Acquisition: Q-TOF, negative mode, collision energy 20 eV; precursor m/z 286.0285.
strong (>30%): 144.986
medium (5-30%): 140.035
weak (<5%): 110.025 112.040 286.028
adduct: [M-H]-
neutral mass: 287.0361
formula: C12H11ClFNO4
fragments: 144.986 C6H3ClFO-; 140.035 C6H6NO3-
name: 1-[2-(2-chloro-4-fluorophenoxy)acetamido]cyclopropane-1-carboxylic acid
smiles: O=C(COc1ccc(F)cc1Cl)NC1(C(=O)O)CC1
